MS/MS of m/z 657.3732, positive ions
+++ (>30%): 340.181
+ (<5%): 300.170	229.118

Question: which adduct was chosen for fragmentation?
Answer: [2M+Na]+
Question: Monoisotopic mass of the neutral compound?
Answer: 317.1915
Question: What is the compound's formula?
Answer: C15H25F2N3O2
Question: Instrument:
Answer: Bruker timsTOF Pro 2
Question: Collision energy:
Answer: 60 eV
Question: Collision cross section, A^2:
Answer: 247.4
